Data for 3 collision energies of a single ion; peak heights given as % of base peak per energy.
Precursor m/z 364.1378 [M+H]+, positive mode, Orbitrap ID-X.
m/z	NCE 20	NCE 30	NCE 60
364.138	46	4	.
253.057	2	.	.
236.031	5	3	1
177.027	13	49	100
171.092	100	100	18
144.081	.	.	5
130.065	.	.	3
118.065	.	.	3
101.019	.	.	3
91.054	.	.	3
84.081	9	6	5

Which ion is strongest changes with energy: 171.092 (C11H11N2+) at the low end, 177.027 (C6H4F3N2O+) at the high end.
- Major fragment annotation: 177.027 C6H4F3N2O+; 171.092 C11H11N2+
- Give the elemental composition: C17H16F3N5O
- Elucidated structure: Cn1cc(C(=O)NCCc2ccn(-c3ccccc3)n2)c(C(F)(F)F)n1
